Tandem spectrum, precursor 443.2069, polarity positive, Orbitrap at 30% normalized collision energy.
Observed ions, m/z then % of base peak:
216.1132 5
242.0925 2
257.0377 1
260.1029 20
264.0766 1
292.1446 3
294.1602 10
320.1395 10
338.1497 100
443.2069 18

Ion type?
[M+H]+
So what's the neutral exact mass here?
442.2005
What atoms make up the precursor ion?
C26H27N4O3+
Exercise: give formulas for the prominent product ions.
338.1497 C19H20N3O3+, 320.1395 C19H18N3O2+, 294.1602 C18H20N3O+, 216.1132 C12H14N3O+
Which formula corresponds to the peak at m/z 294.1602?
C18H20N3O+
How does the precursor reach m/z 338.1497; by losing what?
C7H7N
Formula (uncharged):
C26H26N4O3
Ring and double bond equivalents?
16
Structural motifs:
amide; ketone; methoxy; benzene ring; pyrazole
Give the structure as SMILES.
COc1cccc(NC(=O)c2cnn3c2NC2=C(C(=O)CC(C)(C)C2)C3c2ccccc2)c1
